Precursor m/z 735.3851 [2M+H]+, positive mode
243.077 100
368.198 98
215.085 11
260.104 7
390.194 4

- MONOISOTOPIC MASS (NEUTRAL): 367.1896
- Anyone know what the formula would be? C21H25N3O3
- Connectivity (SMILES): CC1(C)CN(C(=O)Cn2c(=O)ccn(Cc3ccccc3)c2=O)C1C1CC1
- Common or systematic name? 1-benzyl-3-[2-(2-cyclopropyl-3,3-dimethylazetidin-1-yl)-2-oxoethyl]-1,2,3,4-tetrahydropyrimidine-2,4-dione
- Which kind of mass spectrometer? Bruker timsTOF Pro 2
- Which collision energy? 40 eV
- CCS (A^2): 265.6
